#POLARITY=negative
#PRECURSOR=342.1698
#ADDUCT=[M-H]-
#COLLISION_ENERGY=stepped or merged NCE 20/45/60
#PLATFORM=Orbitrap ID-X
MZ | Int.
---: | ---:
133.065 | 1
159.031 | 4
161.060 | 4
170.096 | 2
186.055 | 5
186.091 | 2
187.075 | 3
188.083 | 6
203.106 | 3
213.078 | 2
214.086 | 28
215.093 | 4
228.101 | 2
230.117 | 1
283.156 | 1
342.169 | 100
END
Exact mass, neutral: 343.1784. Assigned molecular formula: C20H25NO4. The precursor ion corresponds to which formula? C20H24NO4-. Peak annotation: 214.086 C13H12NO2-; 188.083 C12H12O2-; 186.055 C11H8NO2-; 161.060 C10H9O2-; 159.031 C9H5NO2-. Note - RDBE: 9. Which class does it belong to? Phenol ethers / Anisoles. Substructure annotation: carboxylic acid, methoxy, nitrile, benzene ring. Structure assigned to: Cilomilast. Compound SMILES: COc1ccc(C2(C#N)CCC(C(=O)O)CC2)cc1OC1CCCC1.
